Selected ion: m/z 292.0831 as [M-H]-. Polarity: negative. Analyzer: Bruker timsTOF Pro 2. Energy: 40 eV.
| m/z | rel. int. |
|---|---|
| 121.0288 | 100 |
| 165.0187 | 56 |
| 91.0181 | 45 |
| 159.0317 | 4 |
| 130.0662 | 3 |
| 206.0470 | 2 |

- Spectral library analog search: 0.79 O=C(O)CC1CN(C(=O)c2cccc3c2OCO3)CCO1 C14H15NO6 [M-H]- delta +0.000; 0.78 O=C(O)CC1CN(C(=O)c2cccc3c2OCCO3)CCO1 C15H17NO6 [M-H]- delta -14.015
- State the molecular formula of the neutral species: C14H15NO6
- Structure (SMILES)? O=C(O)CC1CN(C(=O)c2ccc3c(c2)OCO3)CCO1
